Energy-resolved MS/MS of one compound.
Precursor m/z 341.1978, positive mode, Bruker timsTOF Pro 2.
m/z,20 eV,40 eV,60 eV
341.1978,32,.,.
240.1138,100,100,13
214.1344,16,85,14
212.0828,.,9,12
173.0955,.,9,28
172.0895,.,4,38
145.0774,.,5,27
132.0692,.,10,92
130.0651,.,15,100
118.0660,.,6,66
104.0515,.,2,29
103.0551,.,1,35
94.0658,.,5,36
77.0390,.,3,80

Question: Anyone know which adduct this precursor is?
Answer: [M+H]+
Question: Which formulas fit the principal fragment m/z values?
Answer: 240.1138 C14H14N3O+, 214.1344 C13H16N3+, 212.0828 C12H10N3O+, 172.0895 C10H10N3+, 104.0515 C7H6N+, 94.0658 C6H8N+, 77.0390 C6H5+
Question: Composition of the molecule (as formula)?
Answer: C19H24N4O2
Question: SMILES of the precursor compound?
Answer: Cc1c(C2CC2)nn(-c2ccccc2)c1NC(=O)NCC1(CO)CC1
Question: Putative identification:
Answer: 1-(3-cyclopropyl-4-methyl-1-phenyl-1H-pyrazol-5-yl)-3-{[1-(hydroxymethyl)cyclopropyl]methyl}urea
